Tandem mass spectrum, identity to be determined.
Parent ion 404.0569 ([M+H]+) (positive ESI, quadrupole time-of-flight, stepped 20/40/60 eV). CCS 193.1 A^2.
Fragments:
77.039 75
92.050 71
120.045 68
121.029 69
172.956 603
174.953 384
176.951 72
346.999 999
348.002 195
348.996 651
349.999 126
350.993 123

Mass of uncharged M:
403.0490
Precursor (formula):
C19H16Cl2N3O3+
Major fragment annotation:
346.999 C16H9Cl2N2O3+; 121.029 C7H5O2+; 120.045 C7H6NO+; 92.050 C6H6N+; 77.039 C6H5+
m/z 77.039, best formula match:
C6H5+
Precursor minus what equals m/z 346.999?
C3H7N
Do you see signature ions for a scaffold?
77.039 = phenyl
Provide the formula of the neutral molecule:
C19H15Cl2N3O3
What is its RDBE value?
13
Substructures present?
amide, benzene ring, aryl chloride
2D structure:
O=C(NC1CC1)c1cccc(OCc2nnc(-c3ccc(Cl)cc3Cl)o2)c1
